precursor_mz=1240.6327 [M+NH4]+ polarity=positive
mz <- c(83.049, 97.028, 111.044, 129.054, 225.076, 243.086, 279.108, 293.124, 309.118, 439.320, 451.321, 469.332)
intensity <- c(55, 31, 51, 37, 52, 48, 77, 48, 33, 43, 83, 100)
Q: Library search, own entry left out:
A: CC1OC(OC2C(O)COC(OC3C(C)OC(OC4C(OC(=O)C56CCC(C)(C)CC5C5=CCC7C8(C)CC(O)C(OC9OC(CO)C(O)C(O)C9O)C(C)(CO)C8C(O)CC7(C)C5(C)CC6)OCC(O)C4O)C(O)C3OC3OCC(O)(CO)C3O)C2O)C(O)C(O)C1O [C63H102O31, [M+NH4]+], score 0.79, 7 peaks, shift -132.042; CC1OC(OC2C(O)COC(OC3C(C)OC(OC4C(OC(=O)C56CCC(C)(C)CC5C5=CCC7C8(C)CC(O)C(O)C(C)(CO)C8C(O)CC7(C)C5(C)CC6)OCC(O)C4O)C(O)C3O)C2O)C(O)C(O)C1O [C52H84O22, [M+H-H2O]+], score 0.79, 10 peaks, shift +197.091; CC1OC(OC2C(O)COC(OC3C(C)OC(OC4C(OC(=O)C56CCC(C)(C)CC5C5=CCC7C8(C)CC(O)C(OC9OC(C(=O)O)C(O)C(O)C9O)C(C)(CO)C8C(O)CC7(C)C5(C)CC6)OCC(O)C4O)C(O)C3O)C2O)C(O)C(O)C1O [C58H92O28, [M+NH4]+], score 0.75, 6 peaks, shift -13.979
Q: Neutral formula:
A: C58H94O27
Q: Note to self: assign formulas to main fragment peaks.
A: 293.124 C12H21O8+, 279.108 C11H19O8+, 243.086 C11H15O6+, 111.044 C6H7O2+, 83.049 C5H7O+
Q: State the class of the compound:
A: Lipids and lipid-like molecules > Prenol lipids > Terpene glycosides
Q: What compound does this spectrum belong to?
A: Mi-saponin A
Q: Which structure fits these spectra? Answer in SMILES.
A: CC1OC(OC2C(O)COC(OC3C(C)OC(OC4C(OC(=O)C56CCC(C)(C)CC5C5=CCC7C8(C)CC(O)C(OC9OC(CO)C(O)C(O)C9O)C(C)(CO)C8C(O)CC7(C)C5(C)CC6)OCC(O)C4O)C(O)C3O)C2O)C(O)C(O)C1O
Q: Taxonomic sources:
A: Madhuca longifolia, Mimusops elengi and others
Q: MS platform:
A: Orbitrap ID-X
Q: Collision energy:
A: stepped or merged NCE 15/20/60
